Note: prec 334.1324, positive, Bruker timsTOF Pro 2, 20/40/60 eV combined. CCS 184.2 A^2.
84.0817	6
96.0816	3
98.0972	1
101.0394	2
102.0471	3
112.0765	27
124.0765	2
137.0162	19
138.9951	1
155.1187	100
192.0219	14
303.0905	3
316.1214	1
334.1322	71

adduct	[M+H]+
candidate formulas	C17H20ClN3O2 (+2.2 ppm), C16H25Cl2NO2 (-3.3 ppm), C12H20FN5O3S (-5.9 ppm); 59 CHNOPSFCl formulas within 10 ppm
formula	C17H20ClN3O2
fragments	192.0219 C10H7ClNO+, 155.1187 C8H15N2O+, 112.0765 C6H10NO+, 84.0817 C5H10N+
smiles	CNC(=O)C1CCCN(Cc2ncc(-c3cccc(Cl)c3)o2)C1
name	1-{[5-(3-chlorophenyl)-1,3-oxazol-2-yl]methyl}-N-methylpiperidine-3-carboxamide
